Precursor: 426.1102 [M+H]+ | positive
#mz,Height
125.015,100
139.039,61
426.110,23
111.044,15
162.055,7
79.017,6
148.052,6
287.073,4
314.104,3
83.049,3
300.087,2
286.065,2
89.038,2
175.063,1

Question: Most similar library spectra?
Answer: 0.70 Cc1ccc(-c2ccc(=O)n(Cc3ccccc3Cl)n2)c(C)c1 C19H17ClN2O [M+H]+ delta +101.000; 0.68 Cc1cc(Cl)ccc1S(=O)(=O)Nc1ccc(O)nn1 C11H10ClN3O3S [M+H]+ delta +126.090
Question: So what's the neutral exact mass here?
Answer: 425.1030
Question: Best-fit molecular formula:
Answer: C23H20ClNO5
Question: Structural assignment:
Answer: COC(=O)c1ccc(COc2cccc3c2CCN(Cc2ccc(Cl)cc2)C3=O)o1
Question: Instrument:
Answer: Orbitrap ID-X
Question: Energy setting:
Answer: stepped or merged NCE 20/30/60
